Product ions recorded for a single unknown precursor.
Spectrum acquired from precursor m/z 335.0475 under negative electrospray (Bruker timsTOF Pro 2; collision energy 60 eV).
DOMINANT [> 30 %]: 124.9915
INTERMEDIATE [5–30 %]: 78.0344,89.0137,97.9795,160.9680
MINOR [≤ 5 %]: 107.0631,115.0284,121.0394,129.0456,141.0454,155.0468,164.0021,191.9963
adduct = [M-H]-
formula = C15H14Cl2N4O
smiles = O=C(c1cccnc1)N1CCC(Nc2ncc(Cl)cc2Cl)C1
